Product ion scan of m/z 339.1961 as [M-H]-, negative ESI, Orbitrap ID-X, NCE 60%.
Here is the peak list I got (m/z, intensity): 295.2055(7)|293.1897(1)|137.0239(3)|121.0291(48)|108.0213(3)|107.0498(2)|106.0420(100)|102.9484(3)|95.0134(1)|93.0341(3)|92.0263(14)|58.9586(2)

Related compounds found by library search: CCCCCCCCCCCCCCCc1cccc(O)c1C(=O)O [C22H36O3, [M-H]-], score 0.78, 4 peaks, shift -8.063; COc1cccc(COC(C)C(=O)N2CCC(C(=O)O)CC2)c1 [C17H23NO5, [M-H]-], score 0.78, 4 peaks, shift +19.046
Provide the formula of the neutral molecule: C22H28O3
Determine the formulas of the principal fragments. 121.0291 C7H5O2-, 106.0420 C7H6O-, 92.0263 C6H4O-
Seeing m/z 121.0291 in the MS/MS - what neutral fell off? C15H22O
How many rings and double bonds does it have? 9
Q: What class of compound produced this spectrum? Phenylpropanoids and polyketides / Stilbenes
Which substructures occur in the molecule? carboxylic acid, phenol, benzene ring
Compound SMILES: CCCCCCCc1ccc(CCc2cccc(O)c2C(=O)O)cc1
